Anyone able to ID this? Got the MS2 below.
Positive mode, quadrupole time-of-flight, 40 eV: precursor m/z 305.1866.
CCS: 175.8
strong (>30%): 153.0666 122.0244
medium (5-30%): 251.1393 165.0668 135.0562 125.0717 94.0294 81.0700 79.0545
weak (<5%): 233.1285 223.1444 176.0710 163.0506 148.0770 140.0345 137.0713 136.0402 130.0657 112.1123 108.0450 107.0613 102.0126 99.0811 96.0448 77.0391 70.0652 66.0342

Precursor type [M+H]+; M(neutral) = 305.1866 - 1.0073 = 304.1793 Da.
Candidates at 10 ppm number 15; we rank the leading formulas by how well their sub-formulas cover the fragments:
C17H24N2O3 +2.1 ppm, 99%
C12H25ClN6O +4.9 ppm, 87%
C11H25N6O2P +5.5 ppm, 57%
Given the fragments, C17H24N2O3 is the most plausible formula (+2.1 ppm; RDBE 7).
Proposed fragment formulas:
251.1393 C13H19N2O3+, loss of C4H6
165.0668 C8H9N2O2+, loss of C9H16O
153.0666 C7H9N2O2+, loss of C10H16O
135.0562 C7H7N2O+, loss of C10H18O2
125.0717 C6H9N2O+, loss of C11H16O2
122.0244 C6H4NO2+, loss of C11H21NO
94.0294 C5H4NO+, loss of C12H21NO2
81.0700 C6H9+, loss of C11H16N2O3
79.0545 C6H7+, loss of C11H18N2O3
Verdict: CN(CC1CCCCO1)C(=O)c1ccnc(OC2CCC2)c1 (formula C17H24N2O3).
